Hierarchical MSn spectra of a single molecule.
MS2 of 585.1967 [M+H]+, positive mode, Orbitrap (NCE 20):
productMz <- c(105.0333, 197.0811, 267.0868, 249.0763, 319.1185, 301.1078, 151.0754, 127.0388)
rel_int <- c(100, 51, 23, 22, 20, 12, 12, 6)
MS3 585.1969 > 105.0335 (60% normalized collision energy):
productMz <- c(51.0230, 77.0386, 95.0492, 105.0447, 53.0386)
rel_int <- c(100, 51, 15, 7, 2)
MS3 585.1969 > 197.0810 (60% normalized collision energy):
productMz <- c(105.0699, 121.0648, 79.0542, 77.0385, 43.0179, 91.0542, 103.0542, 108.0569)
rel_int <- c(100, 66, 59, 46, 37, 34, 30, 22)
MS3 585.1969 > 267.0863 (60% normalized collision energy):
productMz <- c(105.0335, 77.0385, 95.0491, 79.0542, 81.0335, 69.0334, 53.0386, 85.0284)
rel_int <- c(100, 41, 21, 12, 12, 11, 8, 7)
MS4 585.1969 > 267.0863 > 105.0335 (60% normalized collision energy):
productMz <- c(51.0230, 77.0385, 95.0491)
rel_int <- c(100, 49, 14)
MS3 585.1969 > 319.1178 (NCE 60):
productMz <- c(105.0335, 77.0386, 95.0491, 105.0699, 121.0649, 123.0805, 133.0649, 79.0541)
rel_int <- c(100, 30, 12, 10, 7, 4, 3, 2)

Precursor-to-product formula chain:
C30H33O12+ -(C23H28O11)-> C7H5O+
C30H33O12+ -(C20H20O8)-> C10H13O4+
C30H33O12+ -(C17H18O6)-> C13H15O6+ -(C6H10O5)-> C7H5O+
C30H33O12+ -(C13H14O6)-> C17H19O6+
Elemental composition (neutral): C30H32O12
Structure, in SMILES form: CC12CC3(O)OC(O1)C1(COC(=O)c4ccccc4)C3CC21OC1OC(COC(=O)c2ccccc2)C(O)C(O)C1O
Compound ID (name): Benzoylpaeoniflorin
